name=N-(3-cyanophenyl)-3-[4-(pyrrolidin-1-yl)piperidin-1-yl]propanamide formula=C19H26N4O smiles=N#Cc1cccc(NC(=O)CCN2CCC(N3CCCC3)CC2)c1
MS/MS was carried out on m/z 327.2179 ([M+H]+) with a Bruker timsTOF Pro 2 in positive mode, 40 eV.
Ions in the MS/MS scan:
S [>30%] | 96.081 [C6H10N+] 112.112 [C7H14N+] 138.092 [C8H12NO+] 145.040 [C8H5N2O+] 173.071 [C10H9N2O+] 256.145 [C15H18N3O+]
M [5-30%] | 70.065 [C4H8N+] 84.045 [C4H6NO+] 84.081 [C5H10N+] 110.097 [C7H12N+] 117.045 [C7H5N2+] 131.061 [C8H7N2+]
Collision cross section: 177.8
